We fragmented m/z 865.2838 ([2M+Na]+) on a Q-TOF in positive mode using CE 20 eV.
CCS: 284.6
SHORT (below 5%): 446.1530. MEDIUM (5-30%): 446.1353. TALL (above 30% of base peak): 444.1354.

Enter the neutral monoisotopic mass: 421.1460. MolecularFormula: C23H23N3O3S. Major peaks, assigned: 444.1354 C23H23N3NaO3S+.
